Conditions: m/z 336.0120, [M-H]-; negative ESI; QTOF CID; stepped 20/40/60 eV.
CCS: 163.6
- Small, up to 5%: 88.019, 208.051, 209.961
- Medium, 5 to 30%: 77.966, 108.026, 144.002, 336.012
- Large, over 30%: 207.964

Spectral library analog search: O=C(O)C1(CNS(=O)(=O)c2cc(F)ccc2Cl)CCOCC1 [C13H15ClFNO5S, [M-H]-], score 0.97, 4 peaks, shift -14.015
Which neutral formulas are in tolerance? C12H13ClFNO5S (+1.7 ppm), C10H12NO10P (-1.8 ppm), C11H12ClNO9 (-2.3 ppm), C9H8F5NO7 (-8.4 ppm); 100 CHNOPSFCl formulas within 10 ppm
Provide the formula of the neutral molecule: C12H13ClFNO5S
Top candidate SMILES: O=C(O)CC1(NS(=O)(=O)c2cc(F)ccc2Cl)CCOC1
